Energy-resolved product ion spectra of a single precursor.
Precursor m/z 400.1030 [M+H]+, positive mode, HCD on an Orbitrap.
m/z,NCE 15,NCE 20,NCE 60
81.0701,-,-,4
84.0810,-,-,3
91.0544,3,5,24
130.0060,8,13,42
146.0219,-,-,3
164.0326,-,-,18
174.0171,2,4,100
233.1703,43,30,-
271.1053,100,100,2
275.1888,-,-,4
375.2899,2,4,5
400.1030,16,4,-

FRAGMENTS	271.1053 C13H14F3N2O+, 130.0060 C5H5ClNO+
FORMULA	C18H17ClF3N3O2
SMILES	O=C(c1ccc(C(F)(F)F)nc1)N1CCC(COc2ccncc2Cl)CC1
